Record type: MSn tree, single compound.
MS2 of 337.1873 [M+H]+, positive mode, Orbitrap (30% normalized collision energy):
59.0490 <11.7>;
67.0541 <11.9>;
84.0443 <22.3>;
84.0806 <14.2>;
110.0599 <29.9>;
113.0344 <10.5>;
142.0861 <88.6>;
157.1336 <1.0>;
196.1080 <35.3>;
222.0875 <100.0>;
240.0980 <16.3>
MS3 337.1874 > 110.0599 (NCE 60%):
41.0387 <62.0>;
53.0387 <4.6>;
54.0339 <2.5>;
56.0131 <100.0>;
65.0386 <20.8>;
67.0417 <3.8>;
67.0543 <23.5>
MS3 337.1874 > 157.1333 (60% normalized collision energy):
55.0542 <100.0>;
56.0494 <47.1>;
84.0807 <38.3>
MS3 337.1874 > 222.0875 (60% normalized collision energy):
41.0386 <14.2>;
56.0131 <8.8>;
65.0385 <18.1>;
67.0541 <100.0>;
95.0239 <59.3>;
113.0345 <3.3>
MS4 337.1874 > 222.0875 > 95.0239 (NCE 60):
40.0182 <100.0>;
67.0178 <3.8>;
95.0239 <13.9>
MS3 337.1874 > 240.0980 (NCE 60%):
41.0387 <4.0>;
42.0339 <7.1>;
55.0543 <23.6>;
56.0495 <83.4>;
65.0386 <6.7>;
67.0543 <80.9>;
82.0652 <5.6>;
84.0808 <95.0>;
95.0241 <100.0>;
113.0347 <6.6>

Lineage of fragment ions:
C16H25N4O4+ -(C10H17N3O3)-> C6H8NO+
C16H25N4O4+ -(C8H8N2O3)-> C8H17N2O+
C16H25N4O4+ -(C6H13NO)-> C10H12N3O3+ -(C6H9NO2)-> C4H3N2O+
{"formula": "C16H24N4O4", "smiles": "CC1CN(C(=O)N2CCC(n3ccc(C(=O)O)n3)CC2)CC(C)O1"}
